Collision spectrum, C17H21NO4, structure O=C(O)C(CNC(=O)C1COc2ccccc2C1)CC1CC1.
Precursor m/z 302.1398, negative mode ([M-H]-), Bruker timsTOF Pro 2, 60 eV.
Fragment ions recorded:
short (up to 5%): 107.0496, 131.0496, 132.0566 | medium (5 to 30%): 106.0413, 117.0340 | tall (over 30%): 133.0655
